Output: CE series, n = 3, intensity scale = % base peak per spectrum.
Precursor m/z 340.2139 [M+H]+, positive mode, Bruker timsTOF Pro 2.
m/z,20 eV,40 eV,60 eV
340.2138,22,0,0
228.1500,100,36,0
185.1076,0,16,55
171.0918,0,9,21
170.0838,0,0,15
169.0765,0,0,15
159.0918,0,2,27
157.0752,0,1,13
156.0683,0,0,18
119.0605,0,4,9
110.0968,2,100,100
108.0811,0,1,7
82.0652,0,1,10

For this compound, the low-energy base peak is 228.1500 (C14H18N3+) and the high-energy base peak is 110.0968 (C7H12N+).
Q: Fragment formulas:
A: 228.1500 C14H18N3+, 185.1076 C12H13N2+, 171.0918 C11H11N2+, 170.0838 C11H10N2+, 169.0765 C11H9N2+, 159.0918 C10H11N2+, 157.0752 C10H9N2+, 156.0683 C10H8N2+
Q: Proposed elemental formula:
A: C19H25N5O
Q: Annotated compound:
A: 2-(1-{1-[3-(propan-2-yl)-1,2,4-oxadiazol-5-yl]ethyl}piperidin-4-yl)-1H-1,3-benzodiazole
Q: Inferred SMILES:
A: CC(C)c1noc(C(C)N2CCC(c3nc4ccccc4[nH]3)CC2)n1
